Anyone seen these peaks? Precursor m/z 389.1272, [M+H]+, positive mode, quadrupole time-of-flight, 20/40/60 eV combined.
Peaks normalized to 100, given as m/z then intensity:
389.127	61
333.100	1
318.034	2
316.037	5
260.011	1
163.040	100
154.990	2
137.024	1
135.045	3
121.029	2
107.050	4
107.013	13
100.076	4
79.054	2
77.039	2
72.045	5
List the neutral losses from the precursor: C4H11N (diethylamine) to 316.037
What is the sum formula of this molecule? C20H21ClN2O4
Proper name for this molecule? N-[3-chloro-4-(diethylcarbamoyl)phenyl]-2,3-dihydro-1,4-benzodioxine-5-carboxamide
Structure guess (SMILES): CCN(CC)C(=O)c1ccc(NC(=O)c2cccc3c2OCCO3)cc1Cl
